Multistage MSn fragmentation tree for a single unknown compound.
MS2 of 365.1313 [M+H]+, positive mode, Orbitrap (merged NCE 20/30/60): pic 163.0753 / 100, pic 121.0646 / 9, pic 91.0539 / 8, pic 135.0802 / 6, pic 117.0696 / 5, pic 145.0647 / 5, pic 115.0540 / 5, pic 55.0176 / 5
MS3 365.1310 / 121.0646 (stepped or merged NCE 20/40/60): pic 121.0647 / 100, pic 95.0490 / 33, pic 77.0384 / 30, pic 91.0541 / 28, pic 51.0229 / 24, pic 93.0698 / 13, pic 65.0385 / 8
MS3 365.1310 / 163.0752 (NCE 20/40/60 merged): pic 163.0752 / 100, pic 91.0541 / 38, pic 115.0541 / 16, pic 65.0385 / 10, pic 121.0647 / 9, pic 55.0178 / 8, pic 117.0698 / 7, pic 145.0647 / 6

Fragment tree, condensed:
C18H19F2N2O4+, minus C10H10F2N2O3 gives C8H9O+
C18H19F2N2O4+, minus C8H8F2N2O2 gives C10H11O2+
FORMULA: C18H18F2N2O4
CLASS: Phenylacetamides
SMILES: CCc1c(C(=O)NNC(=O)C(O)c2cc(F)cc(F)c2)ccc(O)c1C
